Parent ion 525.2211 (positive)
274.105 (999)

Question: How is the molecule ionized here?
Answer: [2M+Na]+
Question: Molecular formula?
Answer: C13H17NO4
Question: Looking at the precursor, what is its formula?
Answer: C26H34N2NaO8+
Question: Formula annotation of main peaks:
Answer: 274.105 C13H17NNaO4+
Question: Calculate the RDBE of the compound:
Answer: 6
Question: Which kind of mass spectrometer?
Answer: Bruker timsTOF Pro 2
Question: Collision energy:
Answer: 20 eV
Question: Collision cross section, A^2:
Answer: 226.3
